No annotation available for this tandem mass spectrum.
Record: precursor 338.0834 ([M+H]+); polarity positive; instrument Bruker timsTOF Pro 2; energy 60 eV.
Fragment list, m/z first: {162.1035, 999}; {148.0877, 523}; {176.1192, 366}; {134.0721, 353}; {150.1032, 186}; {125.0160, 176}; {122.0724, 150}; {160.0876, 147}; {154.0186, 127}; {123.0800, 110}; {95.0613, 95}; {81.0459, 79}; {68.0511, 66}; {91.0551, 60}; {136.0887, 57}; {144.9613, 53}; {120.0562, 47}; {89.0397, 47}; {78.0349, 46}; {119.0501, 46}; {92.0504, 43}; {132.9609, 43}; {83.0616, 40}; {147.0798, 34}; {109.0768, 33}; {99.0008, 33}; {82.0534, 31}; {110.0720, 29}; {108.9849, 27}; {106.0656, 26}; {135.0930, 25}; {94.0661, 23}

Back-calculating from [M+H]+, 338.0834 - 1.0073 yields a neutral mass of 337.0761 Da.
Within 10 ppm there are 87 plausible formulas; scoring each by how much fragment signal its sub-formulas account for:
C13H16N5O2PS -0.3 ppm, 100%
C12H18ClFN3O3P +0.9 ppm, 100%
C11H14ClF2N5O3 +2.4 ppm, 100%
C16H17Cl2N3O +3.7 ppm, 100%
C15H17ClN3O2P +4.2 ppm, 100%
Tied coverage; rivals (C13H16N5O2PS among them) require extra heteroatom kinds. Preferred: C16H17Cl2N3O, +3.7 ppm, RDBE 9.
Fragment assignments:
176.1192 C10H14N3+, loss of C6H4Cl2O
162.1035 C9H12N3+, loss of C7H6Cl2O
160.0876 C9H10N3+, loss of C7H8Cl2O
150.1032 C8H12N3+, loss of C8H6Cl2O
148.0877 C8H10N3+, loss of C8H8Cl2O
144.9613 C6H3Cl2+, loss of C10H15N3O
134.0721 C7H8N3+, loss of C9H10Cl2O
125.0160 C7H6Cl+, loss of C9H12ClN3O; chlorobenzyl
120.0562 C6H6N3+, loss of C10H12Cl2O
All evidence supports C16H17Cl2N3O with the connectivity Clc1ccc(Cl)c(OCCn2nc(C3CC3)nc2C2CC2)c1.
